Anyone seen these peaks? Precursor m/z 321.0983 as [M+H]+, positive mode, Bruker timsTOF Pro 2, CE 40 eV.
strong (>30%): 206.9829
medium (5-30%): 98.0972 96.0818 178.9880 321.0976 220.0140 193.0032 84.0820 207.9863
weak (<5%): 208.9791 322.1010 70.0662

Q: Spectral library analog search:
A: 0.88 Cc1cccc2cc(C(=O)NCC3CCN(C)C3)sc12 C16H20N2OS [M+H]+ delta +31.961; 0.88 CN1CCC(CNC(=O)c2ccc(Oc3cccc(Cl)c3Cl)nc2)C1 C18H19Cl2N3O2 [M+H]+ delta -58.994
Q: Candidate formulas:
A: C14H16ClF3N2O (+2.2 ppm), C11H17ClN4O5 (+7.1 ppm), C14H22Cl2N2S (+9.2 ppm), C9H13FN6O6 (+9.3 ppm); 73 CHNOPSFCl formulas within 10 ppm
Q: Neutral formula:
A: C14H16ClF3N2O
Q: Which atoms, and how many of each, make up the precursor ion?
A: C14H17ClF3N2O+
Q: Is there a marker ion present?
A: 70.0662 = pyrrolinium (proline/pyrrolidine immonium)
Q: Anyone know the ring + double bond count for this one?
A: 6
Q: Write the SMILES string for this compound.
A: CN1CCC(CNC(=O)c2cc(Cl)cc(C(F)(F)F)c2)C1
Q: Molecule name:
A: 3-chloro-N-[(1-methylpyrrolidin-3-yl)methyl]-5-(trifluoromethyl)benzamide
